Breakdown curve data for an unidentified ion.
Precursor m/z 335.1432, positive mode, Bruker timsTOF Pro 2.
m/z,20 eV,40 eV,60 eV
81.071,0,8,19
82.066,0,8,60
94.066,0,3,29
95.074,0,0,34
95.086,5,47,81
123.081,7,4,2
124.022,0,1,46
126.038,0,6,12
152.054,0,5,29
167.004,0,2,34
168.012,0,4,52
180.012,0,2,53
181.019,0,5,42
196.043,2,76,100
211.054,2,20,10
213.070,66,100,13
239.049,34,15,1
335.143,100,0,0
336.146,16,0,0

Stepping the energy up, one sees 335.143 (C17H23N2O3S+) lose its lead to 196.043 (C9H10NO2S+).
PRECURSOR_TYPE: [M+H]+
Which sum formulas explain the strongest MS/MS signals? 239.049 C10H11N2O3S+, 196.043 C9H10NO2S+, 181.019 C8H7NO2S+, 180.012 C8H6NO2S+, 168.012 C7H6NO2S+, 167.004 C7H5NO2S+, 152.054 C8H10NS+, 126.038 C6H8NS+
Suggest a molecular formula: C17H22N2O3S
Canonical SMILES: O=C(O)c1cnc(C2CCN(C(=O)CC3=CCCCC3)CC2)s1
